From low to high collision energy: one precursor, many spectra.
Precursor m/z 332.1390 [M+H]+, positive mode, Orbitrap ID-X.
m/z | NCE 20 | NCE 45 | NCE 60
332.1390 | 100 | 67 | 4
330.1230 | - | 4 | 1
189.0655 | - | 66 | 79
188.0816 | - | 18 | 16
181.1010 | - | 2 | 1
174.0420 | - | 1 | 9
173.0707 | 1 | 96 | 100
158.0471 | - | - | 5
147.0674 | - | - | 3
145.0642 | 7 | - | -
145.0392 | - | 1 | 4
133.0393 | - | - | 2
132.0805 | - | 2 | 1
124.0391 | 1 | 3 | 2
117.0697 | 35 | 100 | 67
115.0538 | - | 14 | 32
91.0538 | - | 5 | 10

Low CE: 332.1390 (C20H18N3O2+) most intense. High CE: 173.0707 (C10H9N2O+) most intense.
Fragments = 188.0816 C10H10N3O+, 173.0707 C10H9N2O+, 117.0697 C9H9+, 115.0538 C9H7+
Formula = C20H17N3O2
Smiles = CCc1nc2cc(-c3noc(C4(c5ccccc5)CC4)n3)ccc2o1
